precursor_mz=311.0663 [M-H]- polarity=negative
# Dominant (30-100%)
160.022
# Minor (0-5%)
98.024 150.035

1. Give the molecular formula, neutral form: C17H13FN2OS
2. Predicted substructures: amide; benzene ring; thiazole; aryl fluoride
3. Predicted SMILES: Cc1ccc(F)cc1NC(=O)c1cnc(-c2ccccc2)s1
4. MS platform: Bruker timsTOF Pro 2
5. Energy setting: 40 eV
6. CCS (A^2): 172.8
